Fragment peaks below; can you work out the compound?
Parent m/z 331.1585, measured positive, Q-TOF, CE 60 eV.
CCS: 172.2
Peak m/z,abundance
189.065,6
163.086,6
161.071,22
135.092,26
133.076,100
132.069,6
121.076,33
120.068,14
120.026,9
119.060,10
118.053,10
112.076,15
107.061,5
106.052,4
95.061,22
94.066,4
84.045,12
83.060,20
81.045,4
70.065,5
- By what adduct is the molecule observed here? [M+H]+
- Empirical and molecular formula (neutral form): C14H20F2N4O3
- SMILES: n1ccn(C)c1C1C(C(=O)NCC(F)(F)CO)CCC(=O)N1C
- Which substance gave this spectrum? (2S,3S)-N-(2,2-difluoro-3-hydroxypropyl)-1-methyl-2-(1-methyl-1H-imidazol-2-yl)-6-oxopiperidine-3-carboxamide
